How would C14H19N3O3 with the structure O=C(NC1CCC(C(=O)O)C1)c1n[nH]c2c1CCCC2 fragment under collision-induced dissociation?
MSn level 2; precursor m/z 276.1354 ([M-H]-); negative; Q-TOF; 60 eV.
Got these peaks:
<peaks>
78.0347 (7)
82.0306 (7)
93.0458 (34)
110.0605 (15)
117.0464 (51)
118.0406 (6)
119.0612 (100)
121.0768 (96)
128.0712 (45)
146.0725 (11)
232.1456 (2)
</peaks>
